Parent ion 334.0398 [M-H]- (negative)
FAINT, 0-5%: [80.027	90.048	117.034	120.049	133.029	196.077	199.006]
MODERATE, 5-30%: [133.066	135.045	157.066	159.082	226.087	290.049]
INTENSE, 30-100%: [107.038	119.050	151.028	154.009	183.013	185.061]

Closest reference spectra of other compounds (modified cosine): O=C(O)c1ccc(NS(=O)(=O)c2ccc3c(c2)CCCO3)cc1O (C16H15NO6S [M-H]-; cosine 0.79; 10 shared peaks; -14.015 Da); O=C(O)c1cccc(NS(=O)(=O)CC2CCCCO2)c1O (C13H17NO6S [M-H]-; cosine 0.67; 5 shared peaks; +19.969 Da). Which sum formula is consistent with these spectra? C15H13NO6S. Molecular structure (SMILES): O=C(O)c1ccc(NS(=O)(=O)c2ccc3c(c2)COC3)cc1O. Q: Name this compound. 4-(1,3-dihydro-2-benzofuran-5-sulfonamido)-2-hydroxybenzoic acid. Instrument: Bruker timsTOF Pro 2. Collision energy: 40 eV. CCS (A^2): 171.0.
